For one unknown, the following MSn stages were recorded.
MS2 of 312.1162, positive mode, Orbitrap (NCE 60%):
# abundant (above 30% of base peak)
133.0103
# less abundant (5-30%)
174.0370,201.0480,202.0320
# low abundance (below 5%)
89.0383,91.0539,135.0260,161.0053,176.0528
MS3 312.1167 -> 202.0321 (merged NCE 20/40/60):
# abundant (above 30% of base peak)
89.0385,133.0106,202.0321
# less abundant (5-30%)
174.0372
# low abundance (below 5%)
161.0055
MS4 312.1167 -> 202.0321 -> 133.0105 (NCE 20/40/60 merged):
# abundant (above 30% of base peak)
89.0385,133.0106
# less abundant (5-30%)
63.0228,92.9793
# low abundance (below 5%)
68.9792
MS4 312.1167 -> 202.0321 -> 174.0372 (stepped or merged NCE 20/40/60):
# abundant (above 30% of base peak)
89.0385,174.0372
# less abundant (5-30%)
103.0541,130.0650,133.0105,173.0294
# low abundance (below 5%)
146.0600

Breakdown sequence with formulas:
C17H18N3OS+ -(C6H10N2)-> C11H8NOS+ -(CO)-> C10H8NS+
1. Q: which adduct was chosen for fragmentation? [M+H]+
2. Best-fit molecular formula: C17H17N3OS
3. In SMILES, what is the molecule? Cc1nc(-c2ccccc2)c(C(=O)NCCn2cccc2)s1
